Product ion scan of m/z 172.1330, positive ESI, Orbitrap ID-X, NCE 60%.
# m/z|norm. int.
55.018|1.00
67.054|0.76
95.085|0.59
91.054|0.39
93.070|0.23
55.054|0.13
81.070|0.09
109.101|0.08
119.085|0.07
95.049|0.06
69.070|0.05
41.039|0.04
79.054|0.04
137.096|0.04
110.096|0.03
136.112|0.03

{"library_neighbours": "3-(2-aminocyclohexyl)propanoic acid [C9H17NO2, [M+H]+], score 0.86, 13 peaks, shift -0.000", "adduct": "[M+H]+", "neutral_mass": "171.1259", "formula": "C9H17NO2", "class": "Organic acids and derivatives > Carboxylic acids and derivatives > Amino acids, peptides, and analogues", "name": "gabapentin", "smiles": "NCC1(CC(=O)O)CCCCC1"}
